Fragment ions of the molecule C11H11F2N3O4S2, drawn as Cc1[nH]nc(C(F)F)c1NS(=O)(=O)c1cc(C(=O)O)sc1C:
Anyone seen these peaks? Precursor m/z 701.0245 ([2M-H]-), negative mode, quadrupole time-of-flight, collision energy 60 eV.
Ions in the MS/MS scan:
97.011|102, 160.974|409 C5H5O2S2-, 188.029|23, 266.006|1000 C10H8N3O2S2-, 268.002|29 C10H7FN3OS2-, 286.012|97 C10H9FN3O2S2-
CCS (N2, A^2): 230.0
